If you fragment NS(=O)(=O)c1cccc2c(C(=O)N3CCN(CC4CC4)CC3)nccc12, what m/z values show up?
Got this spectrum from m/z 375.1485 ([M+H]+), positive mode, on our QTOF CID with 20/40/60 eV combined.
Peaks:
strong (>30%): 375.1492 [C18H23N4O3S+] 278.0604 [C12H12N3O3S+]
medium (5-30%): 321.1026 [C14H17N4O3S+] 207.0232 234.0344 161.0178 [C8H5N2S+]
weak (<5%): 162.0040 303.0922 [C14H15N4O2S+]
Ion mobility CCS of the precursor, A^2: 190.4
